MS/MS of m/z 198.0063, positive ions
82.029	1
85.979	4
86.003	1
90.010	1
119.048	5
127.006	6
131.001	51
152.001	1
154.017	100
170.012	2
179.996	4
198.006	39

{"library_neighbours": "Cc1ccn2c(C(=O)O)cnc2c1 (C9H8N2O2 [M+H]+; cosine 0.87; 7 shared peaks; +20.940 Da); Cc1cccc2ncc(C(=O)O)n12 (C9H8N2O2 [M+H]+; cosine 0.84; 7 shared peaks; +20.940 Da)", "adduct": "[M+H]+", "candidate_formulas": "C6H4N3O3P (0.0 ppm), C7H4ClN3O2 (-0.9 ppm), C5H8FNO2S2 (+4.9 ppm)", "formula": "C7H4ClN3O2", "smiles": "c1nc2ncc(Cl)cn2c1C(=O)O", "instrument": "Orbitrap ID-X", "collision_energy": "NCE 45%"}
